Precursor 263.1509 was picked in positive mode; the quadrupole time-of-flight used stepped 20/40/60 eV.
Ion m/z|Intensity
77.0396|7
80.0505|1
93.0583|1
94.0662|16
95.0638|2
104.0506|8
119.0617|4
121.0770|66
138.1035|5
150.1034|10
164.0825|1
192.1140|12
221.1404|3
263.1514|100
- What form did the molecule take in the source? [M+H]+
- Which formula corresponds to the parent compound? C13H18N4O2
- What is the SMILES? c12nc[nH]c1CCC(NC(=O)C1CN(C(C)=O)C1)C2
